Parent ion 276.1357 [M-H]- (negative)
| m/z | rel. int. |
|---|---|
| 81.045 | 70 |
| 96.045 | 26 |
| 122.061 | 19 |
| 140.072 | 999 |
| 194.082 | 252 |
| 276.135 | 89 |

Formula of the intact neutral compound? C14H19N3O3. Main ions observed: 194.082 C10H12NO3-; 140.072 C7H10NO2-; 81.045 C4H5N2-. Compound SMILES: C1CC2C(C(=O)O)CC1N2C(=O)CCn1cc(C)cn1. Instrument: Bruker timsTOF Pro 2. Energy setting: stepped 20/40/60 eV. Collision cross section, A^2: 237.4.
